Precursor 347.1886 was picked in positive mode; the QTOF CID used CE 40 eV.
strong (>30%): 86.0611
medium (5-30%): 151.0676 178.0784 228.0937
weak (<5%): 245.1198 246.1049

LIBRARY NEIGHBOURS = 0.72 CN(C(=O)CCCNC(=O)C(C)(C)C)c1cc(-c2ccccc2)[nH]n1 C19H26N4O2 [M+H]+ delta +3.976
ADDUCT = [M+H]+
FORMULA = C18H23FN4O2
FRAGMENTS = 246.1049 C13H13FN3O+, 245.1198 C13H14FN4+, 228.0937 C13H11FN3+, 178.0784 C9H9FN3+, 86.0611 C4H8NO+
GROUPS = amide, benzene ring, pyrazole, aryl fluoride
SMILES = CC(C)(C)C(=O)NCCCC(=O)Nc1cc(F)ccc1-n1cccn1
